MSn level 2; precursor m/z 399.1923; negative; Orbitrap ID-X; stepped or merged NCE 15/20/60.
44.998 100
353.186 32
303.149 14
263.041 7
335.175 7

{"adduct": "[M+HCOO]-", "neutral_mass": "354.1943", "formula": "C21H26N2O3", "rdbe": "10", "class": "Yohimbine alkaloids", "smiles": "COC(=O)C1C(O)CCC2CN3CCc4c([nH]c5ccccc45)C3CC21", "reported_from": "Catharanthus roseus, Rauvolfia serpentina and 36 more"}
